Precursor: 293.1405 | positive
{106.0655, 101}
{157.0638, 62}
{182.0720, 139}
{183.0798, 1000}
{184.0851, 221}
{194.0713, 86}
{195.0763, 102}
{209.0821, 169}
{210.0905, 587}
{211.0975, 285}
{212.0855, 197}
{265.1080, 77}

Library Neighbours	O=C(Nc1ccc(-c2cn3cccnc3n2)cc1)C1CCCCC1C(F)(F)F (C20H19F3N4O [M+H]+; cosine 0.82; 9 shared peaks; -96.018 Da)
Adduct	[M+H]+
Neutral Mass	292.1324
Formula	C17H16N4O
Fragments	209.0821 C12H9N4+; 194.0713 C12H8N3+; 106.0655 C7H8N+
Groups	amide; benzene ring; imidazole; pyrimidine
Smiles	O=C(Nc1ccc(-c2cn3cccnc3n2)cc1)C1CCC1
Instrument	Bruker timsTOF Pro 2
Collision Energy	60 eV
Ccs	177.1
